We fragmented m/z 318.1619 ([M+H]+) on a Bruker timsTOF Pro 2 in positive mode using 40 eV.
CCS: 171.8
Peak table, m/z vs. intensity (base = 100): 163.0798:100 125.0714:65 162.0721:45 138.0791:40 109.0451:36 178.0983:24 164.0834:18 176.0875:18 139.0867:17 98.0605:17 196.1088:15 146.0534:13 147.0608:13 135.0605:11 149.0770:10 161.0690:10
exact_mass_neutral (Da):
317.1540
Candidate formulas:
C14H21F2N3O3 (-1.5 ppm), C17H20FN3O2 (+2.1 ppm), C14H24ClF4N (+4.0 ppm), C13H26ClF2NO3 (-7.3 ppm), C14H24FN3O2S (-8.5 ppm); 29 CHNOPSFCl formulas within 10 ppm
Which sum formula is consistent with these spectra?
C17H20FN3O2
Can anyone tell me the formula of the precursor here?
C17H21FN3O2+
Which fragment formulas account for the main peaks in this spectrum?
163.0798 C10H10FN+, 162.0721 C10H9FN+, 125.0714 C6H9N2O+
Characteristic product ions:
109.0451 = fluorobenzyl
Structure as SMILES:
CCc1cc(O)nc(CN2CC(O)CC2c2ccc(F)cc2)n1
Identify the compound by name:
6-ethyl-2-{[2-(4-fluorophenyl)-4-hydroxypyrrolidin-1-yl]methyl}pyrimidin-4-ol
